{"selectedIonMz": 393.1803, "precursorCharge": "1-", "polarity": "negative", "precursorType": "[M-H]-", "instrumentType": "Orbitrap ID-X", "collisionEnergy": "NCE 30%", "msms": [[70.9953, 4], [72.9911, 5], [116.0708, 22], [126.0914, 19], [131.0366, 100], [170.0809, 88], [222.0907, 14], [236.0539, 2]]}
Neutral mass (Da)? 394.1893. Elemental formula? C23H26N2O4. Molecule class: Amino acids, peptides, and analogues. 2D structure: CC(C)C(NC(=O)CCn1ccc2cc(OCc3ccccc3)ccc21)C(=O)O.
